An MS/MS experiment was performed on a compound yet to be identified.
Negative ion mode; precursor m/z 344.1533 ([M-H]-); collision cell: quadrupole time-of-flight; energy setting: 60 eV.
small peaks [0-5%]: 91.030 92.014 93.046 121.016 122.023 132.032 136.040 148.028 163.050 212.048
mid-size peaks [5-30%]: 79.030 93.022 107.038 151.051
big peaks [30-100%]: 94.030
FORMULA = C17H20FN5O2
GROUPS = amide; phenol; tertiary amine; pyridine; pyrrolidine; pyrimidine
SMILES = CN(CC1CC(F)CN1Cc1cncnc1)C(=O)c1cccnc1O
